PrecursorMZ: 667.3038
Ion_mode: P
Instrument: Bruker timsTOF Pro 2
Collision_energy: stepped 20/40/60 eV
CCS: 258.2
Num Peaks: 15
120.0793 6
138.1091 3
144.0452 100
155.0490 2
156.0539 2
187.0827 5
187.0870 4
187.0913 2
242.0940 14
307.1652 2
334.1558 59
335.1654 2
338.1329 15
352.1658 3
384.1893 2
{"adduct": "[2M+H]+", "formula": "C20H19N3O2", "smiles": "Cc1ccccc1C1C(=O)NCCN1C(=O)c1cccc(CC#N)c1"}
